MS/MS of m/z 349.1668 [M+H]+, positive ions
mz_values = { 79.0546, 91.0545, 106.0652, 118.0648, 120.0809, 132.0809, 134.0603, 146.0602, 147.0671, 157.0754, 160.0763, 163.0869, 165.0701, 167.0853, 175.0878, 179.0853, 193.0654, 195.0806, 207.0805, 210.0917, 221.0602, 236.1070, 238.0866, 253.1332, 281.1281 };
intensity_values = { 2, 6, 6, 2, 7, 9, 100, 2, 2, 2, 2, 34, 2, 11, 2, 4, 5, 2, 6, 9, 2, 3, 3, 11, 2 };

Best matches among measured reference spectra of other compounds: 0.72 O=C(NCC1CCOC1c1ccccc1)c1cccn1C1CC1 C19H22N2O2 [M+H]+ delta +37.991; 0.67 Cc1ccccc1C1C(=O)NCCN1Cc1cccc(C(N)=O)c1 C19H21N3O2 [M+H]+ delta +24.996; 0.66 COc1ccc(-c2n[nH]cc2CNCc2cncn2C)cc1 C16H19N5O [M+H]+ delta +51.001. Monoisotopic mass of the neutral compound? 348.1586. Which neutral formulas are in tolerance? C13H26F2O8 (-0.1 ppm), C14H26Cl2N6 (-0.2 ppm), C20H20N4O2 (+2.6 ppm), C15H20F4N4O (+6.3 ppm), C12H27F2N2O5P (-8.7 ppm); 60 CHNOPSFCl formulas within 10 ppm. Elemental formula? C20H20N4O2. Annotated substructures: amide, benzene ring, pyrazole. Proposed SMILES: CN(Cc1cccc(C(N)=O)c1)C(=O)C(c1ccccc1)n1cccn1. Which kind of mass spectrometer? Bruker timsTOF Pro 2. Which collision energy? 40 eV. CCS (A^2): 178.5.
